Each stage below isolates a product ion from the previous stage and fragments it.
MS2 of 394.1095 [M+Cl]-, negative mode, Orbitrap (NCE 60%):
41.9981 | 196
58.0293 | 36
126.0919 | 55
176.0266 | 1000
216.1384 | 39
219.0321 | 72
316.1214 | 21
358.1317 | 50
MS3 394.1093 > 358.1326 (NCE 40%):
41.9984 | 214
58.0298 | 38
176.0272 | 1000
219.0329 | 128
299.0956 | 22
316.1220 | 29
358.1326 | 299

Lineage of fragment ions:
C19H22Cl2N3O2- -(ClH)-> C19H21ClN3O2-
Based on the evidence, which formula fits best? C19H22ClN3O2. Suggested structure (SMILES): CC(=O)NC1CCC(NC(=O)c2cc(-c3ccc(Cl)cc3)c[nH]2)CC1.
